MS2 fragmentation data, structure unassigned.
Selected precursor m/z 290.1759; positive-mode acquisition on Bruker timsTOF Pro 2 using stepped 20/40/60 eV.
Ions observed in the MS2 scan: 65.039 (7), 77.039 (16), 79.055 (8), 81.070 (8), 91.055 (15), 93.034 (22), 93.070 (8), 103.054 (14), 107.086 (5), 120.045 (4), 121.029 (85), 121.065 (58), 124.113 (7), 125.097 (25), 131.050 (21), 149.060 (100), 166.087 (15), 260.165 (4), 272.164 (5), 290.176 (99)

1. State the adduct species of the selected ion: [M+H]+
2. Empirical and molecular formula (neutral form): C17H23NO3
3. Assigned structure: CCOc1ccccc1C(=O)NC1(C)CCOC1C1CC1
